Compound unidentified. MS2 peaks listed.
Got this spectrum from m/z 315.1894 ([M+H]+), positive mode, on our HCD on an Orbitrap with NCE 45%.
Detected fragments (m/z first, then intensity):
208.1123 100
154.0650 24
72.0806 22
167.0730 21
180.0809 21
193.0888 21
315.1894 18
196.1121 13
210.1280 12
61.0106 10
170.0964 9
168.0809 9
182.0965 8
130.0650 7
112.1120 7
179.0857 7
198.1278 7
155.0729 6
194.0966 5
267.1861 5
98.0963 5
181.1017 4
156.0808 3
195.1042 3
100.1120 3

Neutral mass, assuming [M+H]+: 315.1894 - 1.0073 = 314.1821 Da.
Neutral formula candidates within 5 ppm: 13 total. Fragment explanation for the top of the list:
C19H26N2S +1.4 ppm, 100%
C16H27FN2OS -2.2 ppm, 16%
C9H24F2N8S +2.7 ppm, 81%
C16H24F2N2O2 +4.9 ppm, 13%
Note: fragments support C19H26N2S best. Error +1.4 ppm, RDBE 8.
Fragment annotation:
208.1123 C15H14N+, loss of C4H13NS
196.1121 C14H14N+, loss of C5H13NS
193.0888 C14H11N+, loss of C5H16NS
180.0809 C13H10N+, loss of C6H17NS
167.0730 C12H9N+, loss of C7H18NS
154.0650 C11H8N+, loss of C8H19NS
72.0806 C4H10N+, loss of C15H17NS
Substructure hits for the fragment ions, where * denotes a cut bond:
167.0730 *CC1c2cccc3[nH]cc(c23)CC1*
154.0650 *C1Cc2c[nH]c3cccc(c23)C1*
72.0806 *CN(*)CCC
Classification: Indoloquinolines
Hit: pergolide, C19H26N2S, CCCN1CC(CSC)CC2c3cccc4[nH]cc(c34)CC21
